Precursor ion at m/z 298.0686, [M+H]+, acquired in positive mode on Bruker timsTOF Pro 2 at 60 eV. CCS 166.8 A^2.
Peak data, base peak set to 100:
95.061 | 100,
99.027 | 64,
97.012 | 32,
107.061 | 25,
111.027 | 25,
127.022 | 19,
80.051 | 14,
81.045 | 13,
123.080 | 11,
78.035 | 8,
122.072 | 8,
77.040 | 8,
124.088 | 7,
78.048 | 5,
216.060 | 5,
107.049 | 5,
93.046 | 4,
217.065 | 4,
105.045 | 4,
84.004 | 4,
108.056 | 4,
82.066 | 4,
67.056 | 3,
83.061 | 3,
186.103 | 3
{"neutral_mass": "297.0606", "formula": "C12H15N3O2S2", "rdbe": "7", "groups": "aniline nitrogen, sulfonamide, thiophene, pyrimidine", "smiles": "Cc1cc(C)nc(NS(=O)(=O)c2cc(C)c(C)s2)n1", "name": "N-(4,6-dimethylpyrimidin-2-yl)-4,5-dimethylthiophene-2-sulfonamide"}
